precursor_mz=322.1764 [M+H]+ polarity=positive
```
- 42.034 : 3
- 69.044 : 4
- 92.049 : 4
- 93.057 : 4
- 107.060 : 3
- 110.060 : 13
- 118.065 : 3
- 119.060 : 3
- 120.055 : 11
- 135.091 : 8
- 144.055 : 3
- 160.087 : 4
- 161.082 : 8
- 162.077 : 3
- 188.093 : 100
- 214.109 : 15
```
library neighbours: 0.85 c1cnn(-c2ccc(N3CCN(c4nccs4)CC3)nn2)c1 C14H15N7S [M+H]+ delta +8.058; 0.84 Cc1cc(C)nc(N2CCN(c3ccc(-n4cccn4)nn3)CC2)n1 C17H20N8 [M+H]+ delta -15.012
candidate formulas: C16H29ClFNS (-0.6 ppm), C16H23N3O4 (+0.8 ppm), C17H19N7 (-3.3 ppm); 13 CHNOPSFCl formulas within 5 ppm
formula: C17H19N7
smiles: c1ccc(CN2CCN(c3ccc(-n4cccn4)nn3)CC2)nc1
name: 3-(1H-pyrazol-1-yl)-6-{4-[(pyridin-2-yl)methyl]piperazin-1-yl}pyridazine
instrument: Orbitrap ID-X
collision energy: NCE 60%
